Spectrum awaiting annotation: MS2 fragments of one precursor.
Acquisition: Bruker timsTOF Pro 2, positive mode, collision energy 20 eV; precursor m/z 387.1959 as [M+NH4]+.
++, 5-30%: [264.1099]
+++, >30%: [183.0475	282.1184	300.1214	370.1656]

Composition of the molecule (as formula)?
C18H27NO5S
What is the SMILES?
CC1(C)CN(S(=O)(=O)c2c(C)cc(OC)cc2C)CC2(CCOC2)O1
